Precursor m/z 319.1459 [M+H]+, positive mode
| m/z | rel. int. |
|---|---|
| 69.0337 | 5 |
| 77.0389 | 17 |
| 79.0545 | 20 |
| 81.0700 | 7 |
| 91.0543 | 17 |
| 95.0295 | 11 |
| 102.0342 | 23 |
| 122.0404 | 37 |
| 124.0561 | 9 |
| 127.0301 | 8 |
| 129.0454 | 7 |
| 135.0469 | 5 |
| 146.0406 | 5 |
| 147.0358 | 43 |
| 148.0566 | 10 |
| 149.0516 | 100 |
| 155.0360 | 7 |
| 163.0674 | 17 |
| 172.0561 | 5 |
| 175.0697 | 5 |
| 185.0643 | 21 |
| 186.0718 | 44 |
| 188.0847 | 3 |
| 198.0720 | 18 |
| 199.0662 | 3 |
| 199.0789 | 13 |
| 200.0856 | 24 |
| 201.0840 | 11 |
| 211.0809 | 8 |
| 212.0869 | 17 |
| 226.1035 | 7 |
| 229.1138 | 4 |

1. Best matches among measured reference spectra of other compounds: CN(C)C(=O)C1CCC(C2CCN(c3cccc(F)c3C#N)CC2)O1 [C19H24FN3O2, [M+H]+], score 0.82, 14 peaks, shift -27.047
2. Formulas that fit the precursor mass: C17H19FN2O3 (+2.1 ppm), C15H24FO4P (-3.1 ppm), C14H23ClF4O (+4.0 ppm), C10H24F2N4OS2 (+8.4 ppm), C14H23FN2O3S (-8.5 ppm); 45 CHNOPSFCl formulas within 10 ppm
3. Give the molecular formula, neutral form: C17H19FN2O3
4. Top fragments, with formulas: 186.0718 C12H9FN+; 149.0516 C8H6FN2+; 147.0358 C8H4FN2+; 122.0404 C7H5FN+; 102.0342 C7H4N+
5. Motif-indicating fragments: 77.0389 = phenyl
6. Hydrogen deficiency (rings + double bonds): 9
7. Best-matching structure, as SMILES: N#Cc1c(F)cccc1N1CCC(C2CCC(C(=O)O)O2)CC1
8. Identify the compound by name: (2R,5S)-5-[1-(2-cyano-3-fluorophenyl)piperidin-4-yl]oxolane-2-carboxylic acid
9. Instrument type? Bruker timsTOF Pro 2
10. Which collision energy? 60 eV
11. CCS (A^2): 163.6
